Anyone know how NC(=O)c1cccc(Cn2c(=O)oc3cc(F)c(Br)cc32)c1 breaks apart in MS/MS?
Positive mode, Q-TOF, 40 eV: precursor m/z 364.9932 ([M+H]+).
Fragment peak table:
{pic 79.055 intensité 30 | pic 89.039 intensité 296 | pic 90.047 intensité 953 | pic 106.064 intensité 58 "C7H8N+" | pic 116.049 intensité 36 "C8H6N+" | pic 118.042 intensité 999 | pic 134.061 intensité 646 "C8H8NO+" | pic 197.057 intensité 95 | pic 197.063 intensité 29 | pic 198.068 intensité 30 | pic 212.055 intensité 46 | pic 213.057 intensité 74 | pic 213.061 intensité 49 | pic 240.046 intensité 216 "C14H7FNO2+" | pic 241.056 intensité 29 | pic 301.965 intensité 68 | pic 321.971 intensité 64 | pic 347.970 intensité 410 "C15H8BrFNO3+"}
